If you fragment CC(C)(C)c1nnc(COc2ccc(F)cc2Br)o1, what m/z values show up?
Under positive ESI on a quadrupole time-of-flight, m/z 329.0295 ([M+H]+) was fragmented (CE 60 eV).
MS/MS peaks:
80.050 (4) | 82.066 (8) | 83.050 (8) | 83.061 (9) "C4H7N2+" | 83.085 (6) | 84.032 (9) "C3H4N2O+" | 84.044 (4) | 96.038 (9) "C6H5F+" | 97.040 (5) | 97.077 (21) "C5H9N2+" | 98.085 (45) "C5H10N2+" | 122.040 (3) | 124.032 (4) "C7H5FO+" | 125.072 (100) | 140.095 (59) "C7H12N2O+" | 202.950 (3) "C7H5BrFO+"
Ion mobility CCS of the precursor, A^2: 166.6
